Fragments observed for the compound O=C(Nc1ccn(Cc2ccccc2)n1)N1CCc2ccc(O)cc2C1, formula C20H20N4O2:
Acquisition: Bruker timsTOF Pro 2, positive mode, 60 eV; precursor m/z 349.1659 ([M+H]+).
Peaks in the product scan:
         m/z        Abund
     65.0386            4
     77.0387            5
     79.0540            2
     91.0546          100
     93.0700            3
    103.0545            6
    105.0702           15
    121.0652           25
    130.0658            2
    133.0652            5
    150.0923            2
    158.0604            2
CCS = 191.4
